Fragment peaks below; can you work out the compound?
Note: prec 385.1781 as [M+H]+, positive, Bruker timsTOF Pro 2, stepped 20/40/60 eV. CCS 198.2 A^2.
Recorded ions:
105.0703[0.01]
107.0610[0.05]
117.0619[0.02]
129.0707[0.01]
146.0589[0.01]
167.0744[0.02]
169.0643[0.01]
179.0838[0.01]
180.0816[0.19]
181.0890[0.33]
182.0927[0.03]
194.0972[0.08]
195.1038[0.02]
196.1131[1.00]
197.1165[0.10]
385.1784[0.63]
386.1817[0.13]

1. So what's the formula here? C22H20N6O
2. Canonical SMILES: Cc1ccc(CC(NC(=O)c2ccc(-n3ccnc3)nn2)c2ccccn2)cc1
